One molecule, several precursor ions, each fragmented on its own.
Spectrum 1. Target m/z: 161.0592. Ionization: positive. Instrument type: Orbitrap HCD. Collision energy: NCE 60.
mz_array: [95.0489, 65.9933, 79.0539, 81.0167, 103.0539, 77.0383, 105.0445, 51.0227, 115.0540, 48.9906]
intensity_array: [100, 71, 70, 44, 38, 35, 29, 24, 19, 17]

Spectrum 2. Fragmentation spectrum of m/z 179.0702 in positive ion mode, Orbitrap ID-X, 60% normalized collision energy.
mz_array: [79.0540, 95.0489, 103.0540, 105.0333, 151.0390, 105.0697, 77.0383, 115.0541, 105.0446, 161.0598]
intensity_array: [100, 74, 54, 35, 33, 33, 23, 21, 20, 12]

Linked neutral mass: 178.0625 from 161.0592 as [M+H-H2O]+; 178.0629 from 179.0702 as [M+H]+
1. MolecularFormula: C10H10O3
2. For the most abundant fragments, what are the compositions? from the [M+H-H2O]+ precursor, 115.0540 C9H7+; 103.0539 C8H7+; 95.0489 C6H7O+; 79.0539 C6H7+; 77.0383 C6H5+
3. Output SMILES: CC1COc2c(C(=O)O)cccc21
